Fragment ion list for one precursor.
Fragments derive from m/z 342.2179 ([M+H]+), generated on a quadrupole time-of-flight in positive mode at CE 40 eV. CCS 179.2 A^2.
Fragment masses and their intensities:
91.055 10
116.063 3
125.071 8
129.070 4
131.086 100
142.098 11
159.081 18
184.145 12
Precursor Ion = C20H28N3O2+
Fragments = 184.145 C9H18N3O+; 159.081 C11H11O+; 142.098 C6H12N3O+; 131.086 C10H11+; 129.070 C10H9+; 125.071 C6H9N2O+; 91.055 C7H7+
Formula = C20H27N3O2
Rdbe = 9
Groups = amide; urea; benzene ring; piperidine
Smiles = CC(C)N1C(=O)NC2CN(C(=O)c3ccccc3C3(C)CC3)CCC21
